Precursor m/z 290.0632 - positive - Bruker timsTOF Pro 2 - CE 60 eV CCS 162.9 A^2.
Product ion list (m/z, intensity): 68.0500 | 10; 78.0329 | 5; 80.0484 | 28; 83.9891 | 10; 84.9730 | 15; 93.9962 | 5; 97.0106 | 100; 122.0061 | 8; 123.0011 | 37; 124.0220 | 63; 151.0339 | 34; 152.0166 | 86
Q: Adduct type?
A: [M+H]+
Q: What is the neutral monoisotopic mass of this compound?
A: 289.0555
Q: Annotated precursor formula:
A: C10H16N3O3S2+
Q: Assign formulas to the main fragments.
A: 152.0166 C7H6NOS+, 124.0220 C6H6NS+, 123.0011 C5H3N2S+
Q: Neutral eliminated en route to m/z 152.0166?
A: C3H10N2O2S
Q: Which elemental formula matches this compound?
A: C10H15N3O3S2
Q: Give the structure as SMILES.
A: CNS(=O)(=O)CCNC(=O)c1csc(C2CC2)n1
Q: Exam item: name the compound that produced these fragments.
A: 2-cyclopropyl-N-[2-(methylsulfamoyl)ethyl]-1,3-thiazole-4-carboxamide
